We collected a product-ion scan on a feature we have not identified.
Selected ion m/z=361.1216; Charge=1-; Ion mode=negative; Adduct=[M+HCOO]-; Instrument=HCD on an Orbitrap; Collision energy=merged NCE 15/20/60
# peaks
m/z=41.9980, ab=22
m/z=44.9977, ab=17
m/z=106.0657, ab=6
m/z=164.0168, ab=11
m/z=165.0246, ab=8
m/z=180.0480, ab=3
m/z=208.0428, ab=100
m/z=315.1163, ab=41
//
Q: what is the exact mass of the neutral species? 316.1245. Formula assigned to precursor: C18H21N2O4S-. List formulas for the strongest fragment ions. 315.1163 C17H19N2O2S-, 208.0428 C10H10NO2S-, 41.9980 CNO-. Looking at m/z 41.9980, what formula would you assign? CNO-. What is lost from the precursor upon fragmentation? CH2O2 (formic acid from the adduct) to 315.1163. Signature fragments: 41.9980 = cyanate. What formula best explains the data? C17H20N2O2S. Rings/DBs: 9. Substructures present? alcohol, urea, thioether, benzene ring. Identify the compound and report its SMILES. CSc1ccc(C(O)CNC(=O)Nc2ccccc2C)cc1.
